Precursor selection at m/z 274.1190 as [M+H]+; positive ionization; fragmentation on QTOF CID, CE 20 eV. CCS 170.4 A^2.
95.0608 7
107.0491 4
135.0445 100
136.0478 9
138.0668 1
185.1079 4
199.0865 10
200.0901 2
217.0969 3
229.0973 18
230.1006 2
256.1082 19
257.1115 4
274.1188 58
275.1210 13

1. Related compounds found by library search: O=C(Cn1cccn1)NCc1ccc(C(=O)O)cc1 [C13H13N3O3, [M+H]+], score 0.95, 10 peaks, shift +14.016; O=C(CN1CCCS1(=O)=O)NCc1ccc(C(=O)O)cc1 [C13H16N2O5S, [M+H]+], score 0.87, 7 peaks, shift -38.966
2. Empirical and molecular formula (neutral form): C14H15N3O3
3. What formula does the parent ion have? C14H16N3O3+
4. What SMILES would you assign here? C(=O)(O)c1ccc(CNC(=O)Cn2cc(C)cn2)cc1
